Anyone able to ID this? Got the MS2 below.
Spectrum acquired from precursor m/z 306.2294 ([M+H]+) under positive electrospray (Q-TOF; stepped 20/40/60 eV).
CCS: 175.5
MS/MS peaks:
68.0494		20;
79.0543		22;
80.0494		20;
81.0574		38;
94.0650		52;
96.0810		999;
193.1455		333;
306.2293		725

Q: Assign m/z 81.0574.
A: C5H7N+
Q: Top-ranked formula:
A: C16H27N5O
Q: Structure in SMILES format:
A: CCn1cnnc1C1CCN(CC(=O)N2CCCCC2)CC1
Q: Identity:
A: 2-[4-(4-ethyl-4H-1,2,4-triazol-3-yl)piperidin-1-yl]-1-(piperidin-1-yl)ethan-1-one
